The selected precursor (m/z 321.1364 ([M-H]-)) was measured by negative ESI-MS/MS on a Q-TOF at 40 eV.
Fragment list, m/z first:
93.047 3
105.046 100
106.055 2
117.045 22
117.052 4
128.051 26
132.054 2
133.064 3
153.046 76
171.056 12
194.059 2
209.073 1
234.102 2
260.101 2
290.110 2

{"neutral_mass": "322.1430", "formula": "C18H18N4O2", "smiles": "COC1CC(c2ncc[nH]2)N(C(=O)c2ccc3ncccc3c2)C1", "name": "6-[(4R)-2-(1H-imidazol-2-yl)-4-methoxypyrrolidine-1-carbonyl]quinoline"}
